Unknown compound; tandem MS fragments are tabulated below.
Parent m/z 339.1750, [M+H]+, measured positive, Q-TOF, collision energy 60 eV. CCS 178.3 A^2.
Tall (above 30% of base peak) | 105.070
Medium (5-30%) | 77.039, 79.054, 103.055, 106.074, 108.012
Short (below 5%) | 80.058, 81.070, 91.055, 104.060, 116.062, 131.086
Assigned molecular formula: C17H26N2O3S. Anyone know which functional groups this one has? amide, sulfonamide, benzene ring. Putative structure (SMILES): Cc1cccc(C2(CNC(=O)CCNS(C)(=O)=O)CCCC2)c1.
